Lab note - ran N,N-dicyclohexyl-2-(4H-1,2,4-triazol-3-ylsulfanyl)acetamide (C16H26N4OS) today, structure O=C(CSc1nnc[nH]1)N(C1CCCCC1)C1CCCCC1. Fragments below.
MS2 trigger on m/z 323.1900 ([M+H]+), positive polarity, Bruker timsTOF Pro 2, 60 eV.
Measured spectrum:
m/z & rel_int & annotation \\
114.012 & 100 & C3H4N3S+ \\
70.040 & 9 & C2H4N3+ \\
142.007 & 5 & C4H4N3OS+ \\
83.085 & 5 & C6H11+ \\
Collision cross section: 180.9
